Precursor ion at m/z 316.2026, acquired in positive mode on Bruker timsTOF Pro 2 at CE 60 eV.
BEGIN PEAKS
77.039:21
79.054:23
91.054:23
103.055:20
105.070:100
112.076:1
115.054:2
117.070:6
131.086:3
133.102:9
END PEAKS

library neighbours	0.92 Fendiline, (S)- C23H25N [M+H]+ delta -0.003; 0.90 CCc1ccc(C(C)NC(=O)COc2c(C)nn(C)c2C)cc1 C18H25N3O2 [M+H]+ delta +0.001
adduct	[M+H]+
neutral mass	315.1947
formula	C18H25N3O2
smiles	CCc1ccc(CCN2CC(C)OC(c3nnc(C)o3)C2)cc1
name	(2R,6R)-4-[2-(4-ethylphenyl)ethyl]-2-methyl-6-(5-methyl-1,3,4-oxadiazol-2-yl)morpholine
